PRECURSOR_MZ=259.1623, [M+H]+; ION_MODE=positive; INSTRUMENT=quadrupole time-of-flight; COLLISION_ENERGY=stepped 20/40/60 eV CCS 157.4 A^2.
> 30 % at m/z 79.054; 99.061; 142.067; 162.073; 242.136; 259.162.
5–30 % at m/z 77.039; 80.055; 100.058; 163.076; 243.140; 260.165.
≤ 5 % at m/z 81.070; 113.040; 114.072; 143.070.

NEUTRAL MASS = 258.1544
PRECURSOR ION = C13H21F2N2O+
FRAGMENTS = 242.136 C13H18F2NO+, 162.073 C7H10F2NO+, 99.061 C6H8F+
NEUTRAL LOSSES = H3N (ammonia) to 242.136
FORMULA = C13H20F2N2O
RDBE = 4
GROUPS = amide; primary amine
SMILES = NC1CC(C(=O)N2CCCC(F)(F)CC2)C2CC12
